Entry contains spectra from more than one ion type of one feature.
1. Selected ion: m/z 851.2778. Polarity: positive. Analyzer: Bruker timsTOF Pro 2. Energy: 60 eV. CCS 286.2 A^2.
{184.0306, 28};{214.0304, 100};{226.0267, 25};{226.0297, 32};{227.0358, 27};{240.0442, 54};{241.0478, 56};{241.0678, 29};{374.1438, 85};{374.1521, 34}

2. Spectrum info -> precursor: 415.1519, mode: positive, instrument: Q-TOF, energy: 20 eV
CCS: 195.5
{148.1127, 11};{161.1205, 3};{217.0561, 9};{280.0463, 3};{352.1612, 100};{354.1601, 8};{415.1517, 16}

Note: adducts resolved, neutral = 414.1443 from 851.2778 as [2M+Na]+, 414.1446 from 415.1519 as [M+H]+.
- Give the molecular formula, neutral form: C22H26N2O2S2
- Assign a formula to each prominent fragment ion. from the [M+H]+ precursor, 352.1612 C21H24N2OS+; 217.0561 C12H11NOS+; 161.1205 C11H15N+; 148.1127 C10H14N+
- Propose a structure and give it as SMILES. c12ccccc1c(CS(C)=O)c(C(=O)NCCN(CC)c1ccccc1C)s2
